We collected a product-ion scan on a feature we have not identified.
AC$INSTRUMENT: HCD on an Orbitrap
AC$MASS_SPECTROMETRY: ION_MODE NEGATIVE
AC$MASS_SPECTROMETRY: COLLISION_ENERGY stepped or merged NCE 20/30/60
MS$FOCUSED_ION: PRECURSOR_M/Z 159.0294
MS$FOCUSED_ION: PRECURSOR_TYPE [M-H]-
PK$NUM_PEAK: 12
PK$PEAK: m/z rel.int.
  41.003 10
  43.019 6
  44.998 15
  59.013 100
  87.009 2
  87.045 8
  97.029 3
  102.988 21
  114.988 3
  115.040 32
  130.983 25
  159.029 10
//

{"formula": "C6H8O5", "np_class": "Fatty acids > Fatty Acids and Conjugates", "smiles": "O=C(O)CCCC(=O)C(=O)O", "name": "2-Oxoadipic acid"}
